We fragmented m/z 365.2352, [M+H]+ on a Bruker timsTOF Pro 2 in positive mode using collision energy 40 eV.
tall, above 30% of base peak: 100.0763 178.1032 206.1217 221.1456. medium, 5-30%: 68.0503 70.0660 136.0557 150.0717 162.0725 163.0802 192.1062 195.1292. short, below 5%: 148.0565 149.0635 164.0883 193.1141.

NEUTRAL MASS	364.2275
PRECURSOR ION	C19H30FN4O2+
DIAGNOSTIC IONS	70.0660 = pyrrolinium (proline/pyrrolidine immonium)
FORMULA	C19H29FN4O2
SMILES	COC1CNC(C(=O)NC(C)c2cc(F)ccc2N2CCN(C)CC2)C1
